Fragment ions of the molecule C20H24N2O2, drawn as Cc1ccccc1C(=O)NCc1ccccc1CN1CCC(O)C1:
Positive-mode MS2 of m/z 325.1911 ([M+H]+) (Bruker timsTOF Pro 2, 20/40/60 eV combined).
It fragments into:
FAINT (0-5%): 65.039 | MODERATE (5-30%): 238.123	105.071	190.123 | INTENSE (30-100%): 119.050	325.192	91.055
